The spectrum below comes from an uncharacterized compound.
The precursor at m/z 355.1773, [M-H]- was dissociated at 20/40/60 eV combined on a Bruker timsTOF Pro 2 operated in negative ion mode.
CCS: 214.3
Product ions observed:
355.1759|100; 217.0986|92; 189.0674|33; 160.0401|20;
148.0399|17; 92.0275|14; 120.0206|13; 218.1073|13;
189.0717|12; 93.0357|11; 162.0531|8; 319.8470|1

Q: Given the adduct [M-H]-, what is the neutral mass? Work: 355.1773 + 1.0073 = 356.1846 Da.
Formula: C19H24N4O3, -0.7 ppm, RDBE 10 (one of 51 candidates at 10 ppm).
The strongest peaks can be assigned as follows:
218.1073 C12H14N2O2-, loss of C7H9N2O
217.0986 C12H13N2O2-, loss of C7H10N2O
189.0674 C10H9N2O2-, loss of C9H14N2O
160.0401 C9H6NO2-, loss of C10H17N3O
148.0399 C8H6NO2-, loss of C11H17N3O
120.0206 C5H2N3O-, loss of C14H21NO2
93.0357 C6H5O-, loss of C13H18N4O2
What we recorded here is 4-{4-[(3-cyclopentyl-1,2,4-oxadiazol-5-yl)methyl]piperazine-1-carbonyl}phenol, with formula C19H24N4O3 and SMILES O=C(c1ccc(O)cc1)N1CCN(Cc2nc(C3CCCC3)no2)CC1.
